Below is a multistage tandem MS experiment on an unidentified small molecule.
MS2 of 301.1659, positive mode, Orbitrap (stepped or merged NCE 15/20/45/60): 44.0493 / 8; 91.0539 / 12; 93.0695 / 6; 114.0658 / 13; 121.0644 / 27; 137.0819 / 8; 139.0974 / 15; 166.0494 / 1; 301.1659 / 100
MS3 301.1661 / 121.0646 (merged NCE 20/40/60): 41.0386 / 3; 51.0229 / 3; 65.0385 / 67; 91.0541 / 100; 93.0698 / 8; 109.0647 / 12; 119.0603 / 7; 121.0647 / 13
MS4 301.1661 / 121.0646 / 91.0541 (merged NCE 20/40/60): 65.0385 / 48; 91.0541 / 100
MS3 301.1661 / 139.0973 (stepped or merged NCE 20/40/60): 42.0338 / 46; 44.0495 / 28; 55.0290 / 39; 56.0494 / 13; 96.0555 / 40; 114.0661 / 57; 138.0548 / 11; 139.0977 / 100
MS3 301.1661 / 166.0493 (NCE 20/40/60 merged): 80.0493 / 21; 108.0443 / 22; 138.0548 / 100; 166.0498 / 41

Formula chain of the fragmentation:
C16H21N4O2+, minus C8H12N4O gives C8H9O+, minus CH2O gives C7H7+
C16H21N4O2+, minus C10H10O2 gives C6H11N4+
Precursor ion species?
[M+H]+
What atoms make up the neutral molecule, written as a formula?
C16H20N4O2
Deduced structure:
COc1ccccc1CCC(=O)N1CCn2c(C)nnc2C1
